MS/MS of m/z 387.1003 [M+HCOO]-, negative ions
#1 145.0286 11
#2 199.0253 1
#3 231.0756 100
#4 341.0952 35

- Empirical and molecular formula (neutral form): C16H17F3N2OS
- Which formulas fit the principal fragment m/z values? 341.0952 C16H16F3N2OS-, 231.0756 C10H10F3N2O-
- Suggested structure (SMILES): CC(NC(=O)NCCc1cccs1)c1cccc(C(F)(F)F)c1
- Best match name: 3-[2-(thiophen-2-yl)ethyl]-1-{1-[3-(trifluoromethyl)phenyl]ethyl}urea
- Instrument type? Bruker timsTOF Pro 2
- Collision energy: stepped 20/40/60 eV
- CCS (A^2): 190.8
